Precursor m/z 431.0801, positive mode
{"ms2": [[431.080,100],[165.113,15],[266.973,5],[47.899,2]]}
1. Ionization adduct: [M+H]+
2. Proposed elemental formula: C16H18BrF3N6
3. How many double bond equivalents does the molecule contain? 9
4. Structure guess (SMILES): CN(C)c1ccnc(N2CCN(c3ncc(Br)cc3C(F)(F)F)CC2)n1
5. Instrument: Orbitrap ID-X
6. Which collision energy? 20% (normalized)
